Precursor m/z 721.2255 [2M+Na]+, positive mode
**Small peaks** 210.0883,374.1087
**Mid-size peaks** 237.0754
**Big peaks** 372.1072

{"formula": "C18H15N5O3", "rdbe": "14", "smiles": "CCn1cnnc1-c1cccc(NC(=O)c2cc(-c3ccco3)on2)c1", "instrument": "Bruker timsTOF Pro 2", "collision_energy": "stepped 20/40/60 eV", "ccs": "271.1"}
